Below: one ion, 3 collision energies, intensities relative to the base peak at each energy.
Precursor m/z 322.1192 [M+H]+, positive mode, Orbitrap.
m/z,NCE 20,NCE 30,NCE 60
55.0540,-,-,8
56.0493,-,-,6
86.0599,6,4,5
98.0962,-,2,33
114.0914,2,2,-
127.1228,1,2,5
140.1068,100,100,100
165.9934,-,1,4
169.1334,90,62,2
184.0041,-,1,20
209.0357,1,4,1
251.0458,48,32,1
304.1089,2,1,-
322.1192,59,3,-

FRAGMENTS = 251.0458 C9H10F3N2OS+; 169.1334 C9H17N2O+; 140.1068 C8H14NO+; 98.0962 C6H12N+
FORMULA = C13H18F3N3OS
SMILES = N1(C(C)=O)CCN(Cc2ncc(C(F)(F)F)s2)C(C)(C)C1
